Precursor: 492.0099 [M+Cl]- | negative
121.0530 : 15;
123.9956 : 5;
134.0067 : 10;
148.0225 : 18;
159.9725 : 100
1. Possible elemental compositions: C14H15Cl2F6N3O3 (+2.3 ppm), C15H16ClN7O4S2 (+2.5 ppm), C22H17Cl2N3O2S (-3.0 ppm), C28H8FNO5 (+4.0 ppm), C12H20Cl2F2N3O7P (+4.6 ppm); 185 CHNOPSFCl formulas within 5 ppm
2. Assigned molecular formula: C22H17Cl2N3O2S
3. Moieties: urea; benzene ring; thiazole; aryl chloride
4. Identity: diflapolin
5. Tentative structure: Cc1cc(OCc2nc3ccccc3s2)ccc1NC(=O)Nc1ccc(Cl)c(Cl)c1
6. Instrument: Orbitrap ID-X
7. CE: NCE 60
